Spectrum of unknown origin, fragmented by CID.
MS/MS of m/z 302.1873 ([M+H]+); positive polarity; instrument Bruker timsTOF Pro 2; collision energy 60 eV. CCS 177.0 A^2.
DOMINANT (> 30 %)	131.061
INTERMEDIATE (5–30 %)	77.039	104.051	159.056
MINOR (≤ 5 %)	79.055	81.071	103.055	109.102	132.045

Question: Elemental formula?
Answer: C17H23N3O2
Question: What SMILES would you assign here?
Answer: O=C(Cc1ccc2[nH]ncc2c1)NCCC1CCCCC1O
